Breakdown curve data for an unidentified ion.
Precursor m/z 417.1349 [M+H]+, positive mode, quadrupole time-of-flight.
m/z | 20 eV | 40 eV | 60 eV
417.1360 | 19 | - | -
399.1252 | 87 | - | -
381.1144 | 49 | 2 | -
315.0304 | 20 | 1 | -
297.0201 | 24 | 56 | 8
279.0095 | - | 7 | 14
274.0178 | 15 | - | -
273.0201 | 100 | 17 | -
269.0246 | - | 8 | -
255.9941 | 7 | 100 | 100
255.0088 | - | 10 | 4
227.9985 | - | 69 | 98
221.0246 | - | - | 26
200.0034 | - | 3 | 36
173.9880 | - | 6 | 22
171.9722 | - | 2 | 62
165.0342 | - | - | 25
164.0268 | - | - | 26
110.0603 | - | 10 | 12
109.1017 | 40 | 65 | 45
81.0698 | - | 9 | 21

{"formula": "C19H26Cl2N2O4", "smiles": "CC(C)(C)C(O)CC(CO)NC(=O)C1CCN(c2ccc(Cl)c(Cl)c2)C1=O"}
